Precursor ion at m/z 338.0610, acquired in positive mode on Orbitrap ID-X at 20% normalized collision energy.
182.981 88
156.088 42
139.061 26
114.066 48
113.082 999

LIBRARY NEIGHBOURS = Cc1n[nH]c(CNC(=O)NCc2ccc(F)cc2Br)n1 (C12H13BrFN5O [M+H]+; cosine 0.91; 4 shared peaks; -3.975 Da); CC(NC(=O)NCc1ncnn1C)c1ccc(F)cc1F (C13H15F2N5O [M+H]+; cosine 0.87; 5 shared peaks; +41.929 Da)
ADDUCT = [M+H]+
NEUTRAL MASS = 337.0538
FORMULA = C13H16BrN5O
FRAGMENTS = 182.981 C8H8Br+; 156.088 C5H10N5O+; 113.082 C4H9N4+
NAME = 1-[1-(4-bromophenyl)ethyl]-3-[(3-methyl-1H-1,2,4-triazol-5-yl)methyl]urea
SMILES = Cc1nc(CNC(=O)NC(C)c2ccc(Br)cc2)n[nH]1
